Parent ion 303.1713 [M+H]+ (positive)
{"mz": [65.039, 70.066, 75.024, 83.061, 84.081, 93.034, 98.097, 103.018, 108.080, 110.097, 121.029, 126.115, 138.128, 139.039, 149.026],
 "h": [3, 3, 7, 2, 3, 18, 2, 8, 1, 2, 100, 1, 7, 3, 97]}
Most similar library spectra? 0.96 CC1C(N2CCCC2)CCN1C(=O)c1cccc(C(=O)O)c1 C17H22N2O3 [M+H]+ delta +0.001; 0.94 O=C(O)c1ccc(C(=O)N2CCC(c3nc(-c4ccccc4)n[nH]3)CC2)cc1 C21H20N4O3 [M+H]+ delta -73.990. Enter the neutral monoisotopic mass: 302.1630. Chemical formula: C17H22N2O3. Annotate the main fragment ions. 138.128 C9H16N+; 121.029 C7H5O2+; 103.018 C7H3O+; 93.034 C6H5O+; 75.024 C6H3+; 65.039 C5H5+. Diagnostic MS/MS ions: 70.066 = pyrrolinium (proline/pyrrolidine immonium). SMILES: CC1C(N2CCCC2)CCN1C(=O)c1ccc(C(=O)O)cc1. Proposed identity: 4-{2'-methyl-[1,3'-bipyrrolidine]-1'-carbonyl}benzoic acid. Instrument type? Bruker timsTOF Pro 2. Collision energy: 60 eV. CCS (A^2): 172.4.
